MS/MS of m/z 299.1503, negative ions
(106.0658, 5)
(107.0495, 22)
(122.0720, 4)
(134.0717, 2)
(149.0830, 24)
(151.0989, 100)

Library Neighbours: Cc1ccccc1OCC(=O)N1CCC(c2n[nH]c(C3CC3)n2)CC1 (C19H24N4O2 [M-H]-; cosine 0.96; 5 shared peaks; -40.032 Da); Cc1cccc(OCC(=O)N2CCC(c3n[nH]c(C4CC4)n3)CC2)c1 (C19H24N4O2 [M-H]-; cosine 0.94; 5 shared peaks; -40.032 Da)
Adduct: [M-H]-
Neutral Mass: 300.1586
Formula: C16H20N4O2
Smiles: Cc1ccc(OCC(=O)N2CCC(c3nnc[nH]3)CC2)cc1
Instrument: Bruker timsTOF Pro 2
Collision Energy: 40 eV
Ccs: 188.0
